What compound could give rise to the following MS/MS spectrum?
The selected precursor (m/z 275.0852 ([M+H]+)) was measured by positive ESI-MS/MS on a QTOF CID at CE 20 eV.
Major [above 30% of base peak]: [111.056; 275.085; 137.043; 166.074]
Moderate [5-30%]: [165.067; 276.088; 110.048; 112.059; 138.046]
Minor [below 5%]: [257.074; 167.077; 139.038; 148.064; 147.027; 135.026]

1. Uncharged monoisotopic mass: 274.0776
2. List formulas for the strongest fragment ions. 257.074 C14H13N2OS+; 166.074 C8H10N2O2+; 165.067 C8H9N2O2+; 137.043 C8H9S+; 111.056 C5H7N2O+; 110.048 C5H6N2O+
3. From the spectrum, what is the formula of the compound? C14H14N2O2S
4. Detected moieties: amide, phenol, thioether, benzene ring, pyridine
5. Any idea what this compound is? N-(3-hydroxypyridin-2-yl)-2-(phenylsulfanyl)propanamide
6. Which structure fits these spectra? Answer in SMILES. CC(Sc1ccccc1)C(=O)Nc1ncccc1O
